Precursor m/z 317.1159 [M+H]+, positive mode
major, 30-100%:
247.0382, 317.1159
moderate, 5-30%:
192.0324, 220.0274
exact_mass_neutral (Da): 316.1091. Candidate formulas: C15H17N4O2P (-0.9 ppm), C16H17ClN4O (-1.5 ppm), C13H20N2O5S (-2.1 ppm); 31 CHNOPSFCl formulas within 5 ppm. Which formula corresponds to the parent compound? C16H17ClN4O. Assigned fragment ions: 247.0382 C11H8ClN4O+. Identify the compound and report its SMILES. CC(C)CCn1cnc2c(cnn2-c2cccc(Cl)c2)c1=O. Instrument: Orbitrap ID-X. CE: merged NCE 20/45/60.
